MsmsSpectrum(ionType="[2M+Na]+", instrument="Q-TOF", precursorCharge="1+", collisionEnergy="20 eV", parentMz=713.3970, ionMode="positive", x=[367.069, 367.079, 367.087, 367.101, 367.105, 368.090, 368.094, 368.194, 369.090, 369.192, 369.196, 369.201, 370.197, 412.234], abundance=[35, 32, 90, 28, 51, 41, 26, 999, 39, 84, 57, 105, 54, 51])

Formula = C19H27N3O3
